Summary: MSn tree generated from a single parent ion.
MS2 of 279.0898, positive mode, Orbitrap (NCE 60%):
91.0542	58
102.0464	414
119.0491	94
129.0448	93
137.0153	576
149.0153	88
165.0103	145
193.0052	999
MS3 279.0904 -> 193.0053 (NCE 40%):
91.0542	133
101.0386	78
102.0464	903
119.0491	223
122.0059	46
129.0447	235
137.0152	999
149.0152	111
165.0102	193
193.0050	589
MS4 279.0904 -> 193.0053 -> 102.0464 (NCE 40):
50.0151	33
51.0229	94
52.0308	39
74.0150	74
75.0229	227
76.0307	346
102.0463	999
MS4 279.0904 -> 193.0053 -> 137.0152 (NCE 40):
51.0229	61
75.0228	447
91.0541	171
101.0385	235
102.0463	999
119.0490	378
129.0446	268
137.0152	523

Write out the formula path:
C14H16ClN2O2+ -(C4H10N2)-> C10H6ClO2+ -(C2ClO2)-> C8H6+
C14H16ClN2O2+ -(C4H10N2)-> C10H6ClO2+ -(C2O2)-> C8H6Cl+
ADDUCT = [M+H]+
FORMULA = C14H15ClN2O2
SMILES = Cc1c(C(=O)N2CCNCC2)oc2c(Cl)cccc12
